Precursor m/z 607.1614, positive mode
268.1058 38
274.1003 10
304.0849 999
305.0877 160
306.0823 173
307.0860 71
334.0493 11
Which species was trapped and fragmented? [2M+H]+
What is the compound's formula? C15H14ClN3O2
What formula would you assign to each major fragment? 304.0849 C15H15ClN3O2+
Which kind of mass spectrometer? Bruker timsTOF Pro 2
CE: 20 eV
CCS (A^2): 226.5
